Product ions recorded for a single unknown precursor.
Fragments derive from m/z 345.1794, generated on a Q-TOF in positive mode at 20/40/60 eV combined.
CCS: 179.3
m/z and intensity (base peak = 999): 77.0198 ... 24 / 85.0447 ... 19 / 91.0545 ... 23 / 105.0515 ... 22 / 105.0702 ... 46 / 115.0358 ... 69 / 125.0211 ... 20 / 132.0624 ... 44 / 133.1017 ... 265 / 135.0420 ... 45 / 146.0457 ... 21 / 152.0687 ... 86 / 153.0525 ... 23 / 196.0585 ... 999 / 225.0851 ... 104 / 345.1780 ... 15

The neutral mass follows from [M+H]+ as 345.1794 - 1.0073 = 344.1721 Da.
Candidates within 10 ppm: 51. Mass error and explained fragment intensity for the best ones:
C17H23F3N2O2 +2.8 ppm, 100%
C15H20N8O2 +3.5 ppm, 98%
C14H24N4O6 +7.4 ppm, 98%
Equal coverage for C17H23F3N2O2 and C15H20N8O2 in the MS/MS; the formula we report is C17H23F3N2O2 (+2.8 ppm, RDBE 6).
Identify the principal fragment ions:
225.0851 C8H12F3N2O2+, loss of C9H12
196.0585 C7H9F3NO2+, loss of C10H15N
152.0687 C6H9F3N+, loss of C11H15NO2
135.0420 C6H6F3+, loss of C11H18N2O2
133.1017 C10H13+, loss of C7H11F3N2O2
115.0358 C6H5F2+, loss of C11H19FN2O2
105.0702 C8H9+, loss of C9H15F3N2O2
Output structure Cc1cc(C)c(CNC(=O)N2CCC(O)(C(F)(F)F)CC2)c(C)c1, formula C17H23F3N2O2.
